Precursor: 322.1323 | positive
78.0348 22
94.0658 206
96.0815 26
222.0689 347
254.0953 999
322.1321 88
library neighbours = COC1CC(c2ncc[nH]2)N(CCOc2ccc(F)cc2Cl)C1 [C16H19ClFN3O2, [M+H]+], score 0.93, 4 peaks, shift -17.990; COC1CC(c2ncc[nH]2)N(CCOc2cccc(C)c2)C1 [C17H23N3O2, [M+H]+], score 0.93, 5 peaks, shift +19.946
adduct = [M+H]+
candidate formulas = C11H17F2N5O4 (+0.5 ppm), C16H20ClN3O2 (+1.9 ppm), C10H20F4N3O2P (+6.5 ppm); 45 CHNOPSFCl formulas within 10 ppm
formula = C16H20ClN3O2
precursor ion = C16H21ClN3O2+
smiles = COC1CC(c2ncc[nH]2)N(CCOc2cccc(Cl)c2)C1
instrument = Bruker timsTOF Pro 2
collision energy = stepped 20/40/60 eV
ccs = 175.7
